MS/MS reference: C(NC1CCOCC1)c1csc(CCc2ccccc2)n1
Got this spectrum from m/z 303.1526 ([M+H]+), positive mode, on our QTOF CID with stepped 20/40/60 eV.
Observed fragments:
strong (>30%): 202.069 [C12H12NS+] 303.153 [C17H23N2OS+]
medium (5-30%): 70.995 91.054 [C7H7+] 132.081 168.082 169.088 204.067
weak (<5%): 105.070 [C8H9+] 115.055 128.062 161.042 187.045 [C11H9NS+] 231.096 [C13H15N2S+]
Collision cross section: 167.5
